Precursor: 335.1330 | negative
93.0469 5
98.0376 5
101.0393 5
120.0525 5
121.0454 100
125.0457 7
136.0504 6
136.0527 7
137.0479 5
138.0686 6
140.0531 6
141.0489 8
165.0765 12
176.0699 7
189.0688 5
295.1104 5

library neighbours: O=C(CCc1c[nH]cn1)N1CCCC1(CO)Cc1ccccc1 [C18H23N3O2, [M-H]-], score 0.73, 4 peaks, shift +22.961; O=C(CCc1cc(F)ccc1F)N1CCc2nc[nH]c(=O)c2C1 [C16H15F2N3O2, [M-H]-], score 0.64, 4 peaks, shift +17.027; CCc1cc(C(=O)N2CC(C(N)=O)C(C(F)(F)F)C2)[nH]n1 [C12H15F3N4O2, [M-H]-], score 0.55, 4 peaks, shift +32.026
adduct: [M-H]-
candidate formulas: C16H18F2N4O2 (+1.5 ppm), C21H21ClN2 (+2.8 ppm), C15H20N4O5 (-9.2 ppm); 56 CHNOPSFCl formulas within 10 ppm
formula: C16H18F2N4O2
precursor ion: C16H17F2N4O2-
fragments: 165.0765 C7H9N4O-; 136.0504 C6H6N3O-; 125.0457 C4H5N4O-; 121.0454 C8H6F-; 101.0393 C8H5-
name: 5-{1-[4-(1,1-difluoroethyl)benzoyl]piperidin-3-yl}-2,3-dihydro-1H-1,2,4-triazol-3-one
smiles: CC(F)(F)c1ccc(C(=O)N2CCCC(c3nc(=O)[nH][nH]3)C2)cc1
instrument: Bruker timsTOF Pro 2
collision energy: 60 eV
ccs: 173.4
